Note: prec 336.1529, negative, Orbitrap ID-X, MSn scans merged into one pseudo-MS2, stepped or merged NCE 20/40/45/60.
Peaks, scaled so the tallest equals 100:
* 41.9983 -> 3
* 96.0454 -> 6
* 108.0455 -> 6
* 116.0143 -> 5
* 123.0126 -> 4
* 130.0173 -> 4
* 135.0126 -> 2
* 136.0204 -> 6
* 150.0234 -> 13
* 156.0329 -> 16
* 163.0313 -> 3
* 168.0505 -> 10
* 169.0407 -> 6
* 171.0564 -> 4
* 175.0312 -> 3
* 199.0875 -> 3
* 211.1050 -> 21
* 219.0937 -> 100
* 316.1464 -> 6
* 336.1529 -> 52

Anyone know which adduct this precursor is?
[M-H]-
Which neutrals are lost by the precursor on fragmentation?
FH (hydrogen fluoride) to 316.1464
Elemental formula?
C17H21F2N3O2
Can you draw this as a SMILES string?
C1CCCN(c2cc(F)c(F)cc2NC(=O)C2CCCC(=O)N2)C1
